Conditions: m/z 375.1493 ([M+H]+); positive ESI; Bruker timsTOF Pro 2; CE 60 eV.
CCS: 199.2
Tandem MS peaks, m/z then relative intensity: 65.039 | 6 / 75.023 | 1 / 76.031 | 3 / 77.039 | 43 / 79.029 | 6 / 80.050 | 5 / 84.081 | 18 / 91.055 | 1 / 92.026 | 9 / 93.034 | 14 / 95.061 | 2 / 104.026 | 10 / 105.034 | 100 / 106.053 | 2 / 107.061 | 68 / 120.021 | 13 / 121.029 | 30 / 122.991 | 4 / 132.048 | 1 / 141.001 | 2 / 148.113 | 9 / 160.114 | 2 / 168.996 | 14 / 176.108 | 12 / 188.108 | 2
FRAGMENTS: 107.061 C6H7N2+, 105.034 C7H5O+, 77.039 C6H5+
DIAGNOSTIC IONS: 105.034 = benzoyl; 84.081 = tetrahydropyridinium (piperidine type); 77.039 = phenyl
FORMULA: C18H22N4O3S
RDBE: 10
NAME: 3-(piperidine-1-sulfonyl)-N-[2-(pyrazin-2-yl)ethyl]benzamide
SMILES: O=C(NCCc1cnccn1)c1cccc(S(=O)(=O)N2CCCCC2)c1
